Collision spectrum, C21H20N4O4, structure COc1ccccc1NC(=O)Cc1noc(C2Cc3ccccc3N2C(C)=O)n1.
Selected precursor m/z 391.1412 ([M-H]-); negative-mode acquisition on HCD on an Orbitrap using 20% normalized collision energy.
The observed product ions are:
44.9977 <16> 186.0554 <13> 204.0772 <21>(C10H10N3O2-) 349.1303 <100>(C19H17N4O3-) 391.1409 <60>(C21H19N4O4-)
